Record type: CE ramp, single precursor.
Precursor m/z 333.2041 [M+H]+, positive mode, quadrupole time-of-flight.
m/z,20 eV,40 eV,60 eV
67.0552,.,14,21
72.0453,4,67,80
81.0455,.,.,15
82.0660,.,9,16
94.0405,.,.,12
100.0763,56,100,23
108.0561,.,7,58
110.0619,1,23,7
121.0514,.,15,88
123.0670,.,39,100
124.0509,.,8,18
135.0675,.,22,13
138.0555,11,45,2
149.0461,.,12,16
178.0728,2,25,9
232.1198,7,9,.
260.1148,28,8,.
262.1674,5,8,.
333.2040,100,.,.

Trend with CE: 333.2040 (C16H25N6O2+) dominant early, 123.0670 (C5H7N4+) dominant late.
Question: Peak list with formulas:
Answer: 260.1148 C12H14N5O2+; 149.0461 C6H5N4O+; 135.0675 C6H7N4+; 123.0670 C5H7N4+; 121.0514 C5H5N4+; 110.0619 C6H8NO+; 100.0763 C5H10NO+; 82.0660 C5H8N+
Question: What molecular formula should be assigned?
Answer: C16H24N6O2
Question: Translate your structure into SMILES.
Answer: CCN(CC)C(=O)N1CCC(c2nc(-c3nccn3C)no2)CC1
